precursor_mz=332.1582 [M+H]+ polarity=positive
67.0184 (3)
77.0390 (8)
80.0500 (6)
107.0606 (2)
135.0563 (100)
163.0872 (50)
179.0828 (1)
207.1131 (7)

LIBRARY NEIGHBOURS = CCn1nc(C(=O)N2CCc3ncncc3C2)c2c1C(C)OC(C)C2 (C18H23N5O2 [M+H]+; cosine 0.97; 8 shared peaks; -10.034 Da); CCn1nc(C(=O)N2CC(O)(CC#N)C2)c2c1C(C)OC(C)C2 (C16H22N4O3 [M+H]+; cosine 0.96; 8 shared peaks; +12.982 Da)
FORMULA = C15H20F3N3O2
PRECURSOR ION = C15H21F3N3O2+
RDBE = 6
GROUPS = amide, pyrazole, trifluoromethyl
SMILES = CCn1nc(C(=O)N2CC(C(F)(F)F)C2)c2c1C(C)OC(C)C2
INSTRUMENT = Bruker timsTOF Pro 2
COLLISION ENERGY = 60 eV
CCS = 173.6
